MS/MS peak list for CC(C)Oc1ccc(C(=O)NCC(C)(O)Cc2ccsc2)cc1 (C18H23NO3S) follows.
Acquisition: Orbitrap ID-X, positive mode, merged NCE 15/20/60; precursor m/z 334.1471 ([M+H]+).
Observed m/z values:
| m/z | rel. int. |
|---|---|
| 334.146 | 8 |
| 316.136 | 54 |
| 180.102 | 2 |
| 163.075 | 60 |
| 154.068 | 4 |
| 137.042 | 19 |
| 121.029 | 100 |
| 111.044 | 2 |
| 103.054 | 3 |
| 97.011 | 7 |
| 58.995 | 3 |
